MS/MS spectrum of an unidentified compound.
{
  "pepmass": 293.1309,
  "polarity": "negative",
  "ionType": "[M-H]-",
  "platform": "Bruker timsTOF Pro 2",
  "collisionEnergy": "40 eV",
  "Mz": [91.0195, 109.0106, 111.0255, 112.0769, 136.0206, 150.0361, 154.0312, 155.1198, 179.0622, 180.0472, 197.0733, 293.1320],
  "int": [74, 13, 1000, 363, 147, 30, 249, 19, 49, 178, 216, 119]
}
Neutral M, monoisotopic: 294.1380. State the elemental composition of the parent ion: C15H18FN2O3-. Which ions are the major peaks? 197.0733 C9H10FN2O2-, 180.0472 C9H7FNO2-, 179.0622 C9H8FN2O-, 154.0312 C7H5FNO2-, 150.0361 C8H5FNO-, 136.0206 C7H3FNO-, 112.0769 C6H10NO-, 111.0255 C6H4FO-. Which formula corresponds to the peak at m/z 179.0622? C9H8FN2O-. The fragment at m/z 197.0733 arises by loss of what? C6H8O. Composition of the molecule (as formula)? C15H19FN2O3. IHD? 7. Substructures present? amide, phenol, benzene ring, aryl fluoride. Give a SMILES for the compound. O=C(NCCNC(=O)C1CCCC1)c1cc(F)ccc1O. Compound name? N-[2-(cyclopentylformamido)ethyl]-5-fluoro-2-hydroxybenzamide.
